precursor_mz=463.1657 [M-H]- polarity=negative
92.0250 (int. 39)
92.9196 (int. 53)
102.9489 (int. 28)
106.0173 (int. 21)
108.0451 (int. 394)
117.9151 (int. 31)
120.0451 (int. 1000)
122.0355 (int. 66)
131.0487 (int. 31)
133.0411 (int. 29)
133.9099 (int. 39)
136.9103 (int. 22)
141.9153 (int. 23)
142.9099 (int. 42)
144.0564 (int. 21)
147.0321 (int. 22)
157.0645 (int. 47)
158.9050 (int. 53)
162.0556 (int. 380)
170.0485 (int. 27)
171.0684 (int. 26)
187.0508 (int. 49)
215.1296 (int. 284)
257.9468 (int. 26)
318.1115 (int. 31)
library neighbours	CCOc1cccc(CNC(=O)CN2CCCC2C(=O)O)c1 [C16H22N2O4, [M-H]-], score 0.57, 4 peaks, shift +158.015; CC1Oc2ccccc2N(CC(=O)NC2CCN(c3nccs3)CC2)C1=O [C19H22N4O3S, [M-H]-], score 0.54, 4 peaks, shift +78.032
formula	C24H25ClN6O2
class	Diazinanes / Piperazines
groups	amide; tertiary amine; aniline nitrogen; benzene ring; piperazine; pyrimidine; aryl chloride
smiles	C=CC(=O)Nc1cccc(Oc2nc(Nc3ccc(N4CCN(C)CC4)cc3)ncc2Cl)c1
instrument	Orbitrap ID-X
collision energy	60% (normalized)
